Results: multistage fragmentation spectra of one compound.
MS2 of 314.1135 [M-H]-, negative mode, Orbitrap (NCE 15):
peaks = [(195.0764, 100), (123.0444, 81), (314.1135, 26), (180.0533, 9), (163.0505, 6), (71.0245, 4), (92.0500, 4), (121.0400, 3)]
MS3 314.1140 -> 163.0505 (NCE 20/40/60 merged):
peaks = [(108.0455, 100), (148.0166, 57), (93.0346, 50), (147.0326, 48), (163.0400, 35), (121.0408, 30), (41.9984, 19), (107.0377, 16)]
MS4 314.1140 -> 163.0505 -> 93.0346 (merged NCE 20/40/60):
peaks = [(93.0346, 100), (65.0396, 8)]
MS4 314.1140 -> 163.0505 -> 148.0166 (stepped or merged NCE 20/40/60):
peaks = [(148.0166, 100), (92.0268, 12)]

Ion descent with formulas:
C16H16N3O4- -(C8H9NO2)-> C8H7N2O2- -(C2H2N2O)-> C6H5O-
Elemental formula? C16H17N3O4. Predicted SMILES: COc1ccccc1OCC(=O)NNC(=O)Nc1ccccc1.
